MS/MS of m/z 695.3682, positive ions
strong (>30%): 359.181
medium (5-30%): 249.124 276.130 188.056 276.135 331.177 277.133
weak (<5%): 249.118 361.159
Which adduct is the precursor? [2M+Na]+
Empirical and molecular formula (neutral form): C15H24N6O3
Ion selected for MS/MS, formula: C30H48N12NaO6+
Structure, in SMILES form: CC1(C)CN(C(=O)NCc2nnnn2C2CC2)CC2(CCOC2)O1
MS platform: Bruker timsTOF Pro 2
Energy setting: 60 eV
CCS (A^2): 253.7
